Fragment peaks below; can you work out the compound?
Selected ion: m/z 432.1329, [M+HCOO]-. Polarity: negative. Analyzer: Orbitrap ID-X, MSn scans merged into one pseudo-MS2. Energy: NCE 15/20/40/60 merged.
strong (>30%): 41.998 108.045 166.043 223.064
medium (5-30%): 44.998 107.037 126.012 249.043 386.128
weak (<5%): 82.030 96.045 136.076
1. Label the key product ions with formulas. 386.128 C20H21ClN3O3-; 249.043 C12H10ClN2O2-; 223.064 C11H12ClN2O-; 166.043 C9H9ClN-; 136.076 C8H10NO-; 126.012 C6H5ClN-; 108.045 C6H6NO-; 41.998 CNO-
2. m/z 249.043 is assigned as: C12H10ClN2O2-
3. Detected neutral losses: CH2O2 (formic acid from the adduct) to 386.128
4. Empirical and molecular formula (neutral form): C20H22ClN3O3
5. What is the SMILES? CCOc1ccccc1NC(=O)NCC1CC(=O)N(c2ccc(Cl)cc2)C1
